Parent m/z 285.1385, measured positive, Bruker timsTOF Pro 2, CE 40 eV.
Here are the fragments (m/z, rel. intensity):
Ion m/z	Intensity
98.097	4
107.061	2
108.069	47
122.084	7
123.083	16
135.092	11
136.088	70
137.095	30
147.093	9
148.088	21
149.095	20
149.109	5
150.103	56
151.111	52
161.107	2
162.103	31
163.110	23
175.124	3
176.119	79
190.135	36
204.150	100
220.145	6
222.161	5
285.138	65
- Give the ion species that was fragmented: [M+H]+
- Neutral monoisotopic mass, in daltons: 284.1307
- Precursor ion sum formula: C12H21N4O2S+
- What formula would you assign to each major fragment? 204.150 C12H18N3+; 190.135 C11H16N3+; 176.119 C10H14N3+; 162.103 C9H12N3+; 150.103 C8H12N3+; 148.088 C8H10N3+; 136.088 C7H10N3+; 108.069 C6H8N2+
- What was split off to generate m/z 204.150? H3NO2S
- What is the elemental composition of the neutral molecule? C12H20N4O2S
- Substructures: aniline nitrogen, sulfonamide, piperidine, pyrimidine
- What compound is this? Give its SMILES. Cc1cc(N2CCC(CS(N)(=O)=O)CC2)nc(C)n1
